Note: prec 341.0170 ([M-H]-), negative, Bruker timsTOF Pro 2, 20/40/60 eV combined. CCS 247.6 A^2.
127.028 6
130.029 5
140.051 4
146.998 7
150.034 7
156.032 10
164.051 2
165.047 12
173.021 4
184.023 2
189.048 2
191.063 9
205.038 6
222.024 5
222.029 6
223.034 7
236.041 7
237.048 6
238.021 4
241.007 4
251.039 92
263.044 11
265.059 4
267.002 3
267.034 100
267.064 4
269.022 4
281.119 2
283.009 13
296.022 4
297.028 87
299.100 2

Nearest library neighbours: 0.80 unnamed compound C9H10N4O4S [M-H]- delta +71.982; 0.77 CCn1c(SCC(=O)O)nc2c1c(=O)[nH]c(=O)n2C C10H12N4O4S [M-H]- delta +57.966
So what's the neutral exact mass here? 342.0245
Identify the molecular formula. C15H10N4O2S2
Functional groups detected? carboxylic acid, thioether, benzene ring, thiophene, pyrimidine
Proposed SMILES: O=C(O)CSc1nc2ccccc2c2nc(-c3ccsc3)nn12
